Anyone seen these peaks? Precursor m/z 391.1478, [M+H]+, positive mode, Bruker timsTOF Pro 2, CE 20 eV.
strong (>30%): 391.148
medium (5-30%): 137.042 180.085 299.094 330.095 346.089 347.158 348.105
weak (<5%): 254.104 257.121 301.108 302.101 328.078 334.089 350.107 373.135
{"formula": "C23H22N2O2S", "fragments": "348.105 C21H18NO2S+; 346.089 C21H16NO2S+; 330.095 C21H16NOS+", "groups": "carboxylic acid; tertiary amine; thioether; benzene ring; pyridine", "smiles": "CCN1CC(=Cc2ccc(SC)cc2)c2nc3ccccc3c(C(=O)O)c2C1", "name": "2-ethyl-4-{[4-(methylsulfanyl)phenyl]methylidene}-1H,2H,3H,4H-benzo[b]1,6-naphthyridine-10-carboxylic acid"}
